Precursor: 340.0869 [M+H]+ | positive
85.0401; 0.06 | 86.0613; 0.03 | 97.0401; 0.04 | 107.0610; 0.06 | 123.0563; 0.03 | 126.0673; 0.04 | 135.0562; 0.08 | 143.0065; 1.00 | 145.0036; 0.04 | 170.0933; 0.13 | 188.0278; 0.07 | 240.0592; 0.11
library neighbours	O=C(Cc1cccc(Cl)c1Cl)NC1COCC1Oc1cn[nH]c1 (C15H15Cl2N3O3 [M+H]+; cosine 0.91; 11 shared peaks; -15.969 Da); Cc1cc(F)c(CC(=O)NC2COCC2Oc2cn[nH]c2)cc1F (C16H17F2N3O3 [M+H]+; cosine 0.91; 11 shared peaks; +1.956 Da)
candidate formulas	C15H15ClFN3O3 (+3.0 ppm), C15H17NO6S (+5.8 ppm), C13H19F2NO3S2 (+6.4 ppm), C12H16ClF6NO (-8.4 ppm), C8H20F2N3O5PS (-9.8 ppm); 92 CHNOPSFCl formulas within 10 ppm
formula	C15H15ClFN3O3
fragments	240.0592 C12H12ClFNO+, 188.0278 C8H8ClFNO+, 143.0065 C7H5ClF+
smiles	O=C(Cc1ccc(F)cc1Cl)NC1COCC1Oc1cn[nH]c1
instrument	Bruker timsTOF Pro 2
collision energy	40 eV
ccs	169.8
